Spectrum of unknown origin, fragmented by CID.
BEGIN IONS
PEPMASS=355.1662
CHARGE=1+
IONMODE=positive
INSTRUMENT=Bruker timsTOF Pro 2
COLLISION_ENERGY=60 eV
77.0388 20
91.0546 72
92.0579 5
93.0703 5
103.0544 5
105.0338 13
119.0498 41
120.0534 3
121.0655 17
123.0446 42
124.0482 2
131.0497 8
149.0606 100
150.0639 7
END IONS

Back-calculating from [M+H]+, 355.1662 - 1.0073 yields a neutral mass of 354.1589 Da.
Candidates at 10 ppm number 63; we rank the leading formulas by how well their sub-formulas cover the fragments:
C17H23FN2O5 -0.5 ppm, 99%
C20H22N2O4 +2.7 ppm, 99%
C14H23N6O3P +5.6 ppm, 96%
C18H27O5P -1.9 ppm, 95%
Candidate C20H22N2O4 preferred (+2.7 ppm, RDBE 11); candidates such as C17H23FN2O5 achieve the same coverage only with more heteroatom kinds.
Consistent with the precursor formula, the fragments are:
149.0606 C9H9O2+, loss of C11H14N2O2
131.0497 C9H7O+, loss of C11H16N2O3
123.0446 C7H7O2+, loss of C13H16N2O2
121.0655 C8H9O+, loss of C12H14N2O3
119.0498 C8H7O+, loss of C12H16N2O3
105.0338 C7H5O+, loss of C13H18N2O3; benzoyl
93.0703 C7H9+, loss of C13H14N2O4
91.0546 C7H7+, loss of C13H16N2O4; benzyl/tropylium
77.0388 C6H5+, loss of C14H18N2O4; phenyl
Fragment-to-structure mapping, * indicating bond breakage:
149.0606 *Cc1ccc2c(c1)OCCO2
121.0655 *C(=O)c1ccccc1C
119.0498 *C(=O)c1ccccc1C
105.0338 *C(=O)c1ccccc1*
Hence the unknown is c1ccc(C(=O)NCCC(=O)NCc2ccc3c(c2)OCCO3)c(C)c1, corresponding to C20H22N2O4.
